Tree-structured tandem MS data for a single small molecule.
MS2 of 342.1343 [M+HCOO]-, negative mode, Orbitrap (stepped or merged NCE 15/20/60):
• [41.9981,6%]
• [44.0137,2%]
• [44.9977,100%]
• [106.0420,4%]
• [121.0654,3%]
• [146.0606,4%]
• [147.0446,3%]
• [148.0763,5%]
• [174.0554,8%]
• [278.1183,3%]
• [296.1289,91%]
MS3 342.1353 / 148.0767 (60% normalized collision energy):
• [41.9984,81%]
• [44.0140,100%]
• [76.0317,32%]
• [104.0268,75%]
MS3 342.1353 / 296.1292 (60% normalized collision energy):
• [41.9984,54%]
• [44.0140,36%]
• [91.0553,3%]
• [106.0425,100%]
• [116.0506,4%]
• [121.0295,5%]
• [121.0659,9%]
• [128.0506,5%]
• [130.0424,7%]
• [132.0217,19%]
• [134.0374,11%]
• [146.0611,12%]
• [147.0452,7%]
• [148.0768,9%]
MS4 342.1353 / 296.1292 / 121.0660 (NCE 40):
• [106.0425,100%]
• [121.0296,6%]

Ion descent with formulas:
C19H20NO5-, minus C10H10O4 gives C9H10NO-
C19H20NO5-, minus CH2O2 gives C18H18NO3-, minus C10H9NO2 gives C8H9O-
1. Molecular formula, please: C18H19NO3
2. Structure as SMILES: c1ccc(OC)cc1CC(=O)NC1c2ccccc2CC1O
